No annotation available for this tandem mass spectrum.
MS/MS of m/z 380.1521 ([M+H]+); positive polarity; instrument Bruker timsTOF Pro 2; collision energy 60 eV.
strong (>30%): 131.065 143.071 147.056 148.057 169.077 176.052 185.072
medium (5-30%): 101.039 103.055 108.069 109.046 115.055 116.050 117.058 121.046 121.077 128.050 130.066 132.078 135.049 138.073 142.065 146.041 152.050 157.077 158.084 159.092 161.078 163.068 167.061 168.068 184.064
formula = C20H18FN5O2
smiles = Cc1cc(F)ccc1-n1cc(C(=O)Nc2ccc3c(c2)CCCC(=O)N3)nn1
name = 1-(4-fluoro-2-methylphenyl)-N-(2-oxo-2,3,4,5-tetrahydro-1H-1-benzazepin-7-yl)-1H-1,2,3-triazole-4-carboxamide
